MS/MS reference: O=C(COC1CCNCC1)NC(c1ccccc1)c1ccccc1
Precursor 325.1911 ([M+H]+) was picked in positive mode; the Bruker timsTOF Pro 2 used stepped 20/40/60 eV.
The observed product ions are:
84.0818 14 "C5H10N+", 152.0629 21, 165.0709 22 "C13H9+", 167.0865 100 "C13H11+", 325.1915 30 "C20H25N2O2+"
